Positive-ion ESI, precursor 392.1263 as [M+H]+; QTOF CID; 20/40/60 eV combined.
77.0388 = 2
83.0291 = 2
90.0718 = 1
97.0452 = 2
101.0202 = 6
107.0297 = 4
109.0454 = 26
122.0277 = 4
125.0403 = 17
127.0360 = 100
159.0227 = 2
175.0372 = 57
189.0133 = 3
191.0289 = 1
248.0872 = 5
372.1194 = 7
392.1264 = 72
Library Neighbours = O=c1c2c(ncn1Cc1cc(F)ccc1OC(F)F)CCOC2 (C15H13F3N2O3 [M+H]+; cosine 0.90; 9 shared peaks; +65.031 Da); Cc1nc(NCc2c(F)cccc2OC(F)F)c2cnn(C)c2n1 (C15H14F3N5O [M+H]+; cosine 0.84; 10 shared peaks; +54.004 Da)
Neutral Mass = 391.1177
Candidate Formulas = C19H22FN3OS2 (+0.5 ppm), C18H24ClF2NO2S (+1.5 ppm), C16H20F3N3O3S (+3.3 ppm), C19H17N7OS (-6.4 ppm), C16H24ClFN3O3P (-9.6 ppm); 135 CHNOPSFCl formulas within 10 ppm
Formula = C16H20F3N3O3S
Precursor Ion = C16H21F3N3O3S+
Diagnostic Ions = 109.0454 = fluorobenzyl; 77.0388 = phenyl
Groups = sulfonamide; benzene ring; pyrazole; aryl fluoride
Smiles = CCN(C)S(=O)(=O)c1c(C)nn(Cc2cc(F)ccc2OC(F)F)c1C
